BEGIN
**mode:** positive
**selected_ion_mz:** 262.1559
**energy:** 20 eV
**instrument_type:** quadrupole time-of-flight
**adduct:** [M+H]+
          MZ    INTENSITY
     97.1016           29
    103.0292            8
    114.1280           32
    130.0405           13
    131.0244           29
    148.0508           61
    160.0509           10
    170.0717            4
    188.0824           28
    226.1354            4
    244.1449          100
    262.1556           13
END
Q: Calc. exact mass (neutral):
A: 261.1477
Q: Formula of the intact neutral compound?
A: C14H19N3O2
Q: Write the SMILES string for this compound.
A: C(CO)(CC(C)(C)C)NC(=O)c1ccc(C#N)cn1
Q: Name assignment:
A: 5-cyano-N-(1-hydroxy-4,4-dimethylpentan-2-yl)pyridine-2-carboxamide
